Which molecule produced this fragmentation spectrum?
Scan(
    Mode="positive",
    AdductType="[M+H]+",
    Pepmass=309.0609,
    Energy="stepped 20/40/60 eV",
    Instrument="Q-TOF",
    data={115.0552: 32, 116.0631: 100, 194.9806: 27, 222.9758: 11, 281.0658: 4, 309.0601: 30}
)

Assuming [M+H]+, what neutral mass results? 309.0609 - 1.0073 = 308.0536 Da.
Elemental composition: C14H17BrN2O, +3.9 ppm, RDBE 7.
Given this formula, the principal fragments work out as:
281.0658 C13H18BrN2+, loss of carbon monoxide (CO)
222.9758 C10H8BrO+, loss of C4H10N2
194.9806 C9H8Br+, loss of C5H10N2O
116.0631 C9H8+, loss of C5H10BrN2O
115.0552 C9H7+, loss of C5H11BrN2O
The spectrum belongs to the C14H17BrN2O compound c1(Br)ccc(C2(C(=O)N3CCC(N)C3)CC2)cc1.
